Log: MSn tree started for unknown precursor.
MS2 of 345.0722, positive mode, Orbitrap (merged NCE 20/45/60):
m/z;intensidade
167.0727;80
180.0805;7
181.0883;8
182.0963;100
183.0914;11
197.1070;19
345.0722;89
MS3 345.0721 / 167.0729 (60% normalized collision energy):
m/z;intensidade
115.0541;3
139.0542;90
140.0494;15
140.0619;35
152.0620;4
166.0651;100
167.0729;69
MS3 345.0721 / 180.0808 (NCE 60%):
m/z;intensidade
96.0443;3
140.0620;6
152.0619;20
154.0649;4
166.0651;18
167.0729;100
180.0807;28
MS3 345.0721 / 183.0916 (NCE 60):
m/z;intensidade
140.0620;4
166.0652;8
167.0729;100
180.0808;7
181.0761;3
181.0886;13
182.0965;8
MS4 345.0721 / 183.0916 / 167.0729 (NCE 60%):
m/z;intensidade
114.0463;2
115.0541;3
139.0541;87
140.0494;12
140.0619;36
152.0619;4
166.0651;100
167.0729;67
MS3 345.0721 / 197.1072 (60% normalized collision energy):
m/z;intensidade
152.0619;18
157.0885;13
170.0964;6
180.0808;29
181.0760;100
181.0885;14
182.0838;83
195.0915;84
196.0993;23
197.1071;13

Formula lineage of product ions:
C17H17N2O2S2+, minus C5H8NO2S2 gives C12H9N+
C17H17N2O2S2+, minus C4H7NO2S2 gives C13H10N+
C17H17N2O2S2+, minus C5H6O2S2 gives C12H11N2+, minus H2N gives C12H9N+
C17H17N2O2S2+, minus C4H4O2S2 gives C13H13N2+
{"adduct": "[M+H]+", "formula": "C17H16N2O2S2", "name": "N-{[2-(3-METHYLPHENYL)PYRIDIN-3-YL]METHYL}THIOPHENE-2-SULFONAMIDE", "smiles": "Cc1cccc(-c2ncccc2CNS(=O)(=O)c2cccs2)c1"}
